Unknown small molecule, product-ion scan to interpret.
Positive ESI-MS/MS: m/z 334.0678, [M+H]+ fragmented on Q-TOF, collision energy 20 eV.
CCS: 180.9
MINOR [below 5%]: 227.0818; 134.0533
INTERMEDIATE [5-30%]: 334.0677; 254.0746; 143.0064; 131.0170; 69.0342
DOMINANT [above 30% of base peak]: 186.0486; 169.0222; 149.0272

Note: [M+H]+ assumed; M = 334.0678 - 1.0073 = 333.0605 Da.
Taking C14H17ClFNO3S from the 90 candidates at 10 ppm (+1.1 ppm error, RDBE 6).
Fragment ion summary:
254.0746 C13H14ClFNO+, loss of CH4O2S
186.0486 C9H10ClFN+, loss of C5H8O3S
169.0222 C9H7ClF+, loss of C5H11NO3S
149.0272 C5H9O3S+, loss of C9H9ClFN
143.0064 C7H5ClF+, loss of C7H13NO3S
134.0533 C9H7F+, loss of C5H11ClNO3S
69.0342 C4H5O+, loss of C10H13ClFNO2S
Fragment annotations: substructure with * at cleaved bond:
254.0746 *CC(C)C(=O)NC1CC1c1ccc(Cl)c(F)c1
186.0486 *NC1CC1c1ccc(Cl)c(F)c1
169.0222 *C1CC1c1ccc(Cl)c(F)c1
149.0272 *C(=O)C(C)CS(C)(=O)=O
Confirmed: CC(CS(C)(=O)=O)C(=O)NC1CC1c1ccc(Cl)c(F)c1 (C14H17ClFNO3S).
